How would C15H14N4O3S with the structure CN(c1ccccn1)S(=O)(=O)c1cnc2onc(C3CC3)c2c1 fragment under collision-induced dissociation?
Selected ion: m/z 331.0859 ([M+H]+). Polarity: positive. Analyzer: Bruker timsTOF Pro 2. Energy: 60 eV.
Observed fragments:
# +++ (>30%)
79.0427 [C5H5N+]; 80.0504 [C5H6N+]; 107.0613 [C6H7N2+]
# ++ (5-30%)
108.0687 [C6H8N2+]; 78.0347 [C5H4N+]
